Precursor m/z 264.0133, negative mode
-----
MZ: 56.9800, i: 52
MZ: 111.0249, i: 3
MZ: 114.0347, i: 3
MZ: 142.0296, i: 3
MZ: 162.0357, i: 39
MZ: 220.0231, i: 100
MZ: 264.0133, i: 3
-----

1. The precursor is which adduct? [M-H]-
2. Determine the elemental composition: C12H8FNO3S
3. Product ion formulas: 220.0231 C11H7FNOS-; 111.0249 C6H4FO-
4. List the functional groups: carboxylic acid; phenol; benzene ring; thiazole; aryl fluoride
5. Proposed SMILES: c1(C=Cc2ncc(C(=O)O)s2)ccc(O)c(F)c1
6. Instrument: Orbitrap ID-X
7. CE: NCE 15/20/60 merged
